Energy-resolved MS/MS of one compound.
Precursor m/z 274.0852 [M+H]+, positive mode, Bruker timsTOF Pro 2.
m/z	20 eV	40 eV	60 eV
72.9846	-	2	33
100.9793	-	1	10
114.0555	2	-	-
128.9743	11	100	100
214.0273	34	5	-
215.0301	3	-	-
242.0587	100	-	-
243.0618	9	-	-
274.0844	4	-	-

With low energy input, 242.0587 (C11H13ClNO3+) is the prominent product ion; with high energy input, 128.9743 (C5H2ClO2+) is.
Exercise: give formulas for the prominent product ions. 242.0587 C11H13ClNO3+, 214.0273 C9H9ClNO3+, 128.9743 C5H2ClO2+, 100.9793 C4H2ClO+, 72.9846 C3H2Cl+
Formula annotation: C12H16ClNO4
Translate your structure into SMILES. COCCC1COCCN1C(=O)c1ccc(Cl)o1
